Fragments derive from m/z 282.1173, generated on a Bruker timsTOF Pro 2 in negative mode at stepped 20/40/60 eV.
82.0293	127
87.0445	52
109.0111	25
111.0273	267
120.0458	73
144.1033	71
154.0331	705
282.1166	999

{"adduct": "[M-H]-", "candidate_formulas": "C14H21NO3S (+1.3 ppm), C11H20ClF2N3O (-6.1 ppm), C7H18FN7O2S (+6.7 ppm); 20 CHNOPSFCl formulas within 10 ppm", "formula": "C14H21NO3S", "smiles": "CC(C)(NC(=O)CCc1cccs1)C(C)(C)C(=O)O"}
